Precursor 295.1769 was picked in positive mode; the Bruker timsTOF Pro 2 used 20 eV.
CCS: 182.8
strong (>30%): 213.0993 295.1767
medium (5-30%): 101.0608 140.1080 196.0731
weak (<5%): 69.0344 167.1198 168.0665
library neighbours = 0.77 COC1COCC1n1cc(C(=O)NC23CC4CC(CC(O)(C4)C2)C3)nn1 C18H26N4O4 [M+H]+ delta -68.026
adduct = [M+H-CH3OH]+
candidate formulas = C15H26N4O4 (+1.3 ppm), C12H27FN4O5 (-2.2 ppm), C16H22N8 (-2.8 ppm), C18H25F3N2 (-3.5 ppm), C14H29F2N2O2P (+7.3 ppm); 25 CHNOPSFCl formulas within 10 ppm
formula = C15H26N4O4
fragments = 213.0993 C8H13N4O3+, 196.0731 C8H10N3O3+, 140.1080 C8H14NO+, 101.0608 C5H9O2+, 69.0344 C4H5O+
rdbe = 5
smiles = CCC(CC)(CNC(=O)c1cn(C2COCC2OC)nn1)OC
